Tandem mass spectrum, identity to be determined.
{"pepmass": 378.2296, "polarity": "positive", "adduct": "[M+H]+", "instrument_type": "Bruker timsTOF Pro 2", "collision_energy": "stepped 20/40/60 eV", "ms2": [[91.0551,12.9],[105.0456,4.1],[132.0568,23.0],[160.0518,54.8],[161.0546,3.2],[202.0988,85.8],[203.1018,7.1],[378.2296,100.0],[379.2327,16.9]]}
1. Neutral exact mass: 377.2216
2. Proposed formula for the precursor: C22H28N5O+
3. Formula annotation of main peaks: 202.0988 C11H12N3O+; 160.0518 C8H6N3O+; 132.0568 C7H6N3+
4. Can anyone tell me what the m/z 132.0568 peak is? C7H6N3+
5. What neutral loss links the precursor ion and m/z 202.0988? C11H16N2
6. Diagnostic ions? 91.0551 = benzyl/tropylium
7. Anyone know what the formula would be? C22H27N5O
8. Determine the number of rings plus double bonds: 12
9. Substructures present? amide; tertiary amine; benzene ring; pyridine; pyrrolidine; pyrazole
10. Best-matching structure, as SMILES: Cc1nc2c(cnn2C(C)C)cc1C(=O)NC1CCN(Cc2ccccc2)C1
11. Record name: N-(1-benzylpyrrolidin-3-yl)-6-methyl-1-(propan-2-yl)-1H-pyrazolo[3,4-b]pyridine-5-carboxamide
